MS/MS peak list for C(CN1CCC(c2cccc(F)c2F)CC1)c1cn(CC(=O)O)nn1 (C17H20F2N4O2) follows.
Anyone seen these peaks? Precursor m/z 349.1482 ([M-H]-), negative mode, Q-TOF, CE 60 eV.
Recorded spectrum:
strong (>30%): 93.0145 [C6H2F-] 113.0217 [C6H3F2-]
medium (5-30%): 102.0366 114.0348 123.0962 127.0367 [C7H5F2-] 134.0421 145.0462 [C10H6F-] 148.0571 [C9H7FN-] 152.0491 156.0824 [C11H10N-] 160.0542 160.0582 165.0551 [C7H7N3O2-] 174.0720 [C11H9FN-]
weak (<5%): 119.0307 [C8H4F-] 133.0442 [C9H6F-]
Collision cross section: 179.3
